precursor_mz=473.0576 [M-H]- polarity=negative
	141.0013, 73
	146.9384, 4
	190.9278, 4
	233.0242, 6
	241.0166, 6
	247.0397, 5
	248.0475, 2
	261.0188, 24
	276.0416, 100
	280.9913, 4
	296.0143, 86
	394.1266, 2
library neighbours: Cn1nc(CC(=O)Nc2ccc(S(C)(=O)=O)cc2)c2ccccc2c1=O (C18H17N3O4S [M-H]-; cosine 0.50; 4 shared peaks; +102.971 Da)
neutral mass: 474.0652
formula: C22H19ClN2O6S
fragments: 296.0143 C13H11ClNO3S-; 141.0013 C6H5O2S-
smiles: C(C(=O)Nc1ccc2c(c1)OCO2)N(c1cc(Cl)ccc1OC)S(=O)(=O)c1ccccc1
instrument: Orbitrap ID-X
collision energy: NCE 30
